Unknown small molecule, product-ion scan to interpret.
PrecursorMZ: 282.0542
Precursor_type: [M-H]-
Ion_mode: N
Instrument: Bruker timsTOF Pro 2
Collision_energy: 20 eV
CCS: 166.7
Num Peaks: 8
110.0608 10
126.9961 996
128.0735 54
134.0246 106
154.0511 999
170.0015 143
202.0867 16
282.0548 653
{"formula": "C13H14ClNO4", "smiles": "O=C(NC1CCCC1C(=O)O)c1ccc(O)c(Cl)c1", "name": "rac-(1R,2S)-2-(3-chloro-4-hydroxybenzamido)cyclopentane-1-carboxylic acid"}
